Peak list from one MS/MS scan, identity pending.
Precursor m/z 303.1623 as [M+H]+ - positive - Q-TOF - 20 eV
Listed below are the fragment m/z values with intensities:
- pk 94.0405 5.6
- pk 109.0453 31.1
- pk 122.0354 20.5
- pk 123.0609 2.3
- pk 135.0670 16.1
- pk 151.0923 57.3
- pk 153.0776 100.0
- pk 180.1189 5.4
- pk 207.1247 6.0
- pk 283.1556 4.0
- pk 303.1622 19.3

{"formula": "C16H19FN4O", "smiles": "CC(C)C(c1ccc(F)cc1)N(C)C(=O)c1nccnc1N"}
